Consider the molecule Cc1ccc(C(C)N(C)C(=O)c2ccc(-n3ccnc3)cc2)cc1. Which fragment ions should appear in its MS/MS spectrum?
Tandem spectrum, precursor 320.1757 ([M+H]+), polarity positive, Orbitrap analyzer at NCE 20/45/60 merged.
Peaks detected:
m/z|rel_int
202.097|1.00
320.176|0.85
144.068|0.55
145.076|0.34
58.028|0.18
118.065|0.14
200.082|0.10
143.060|0.08
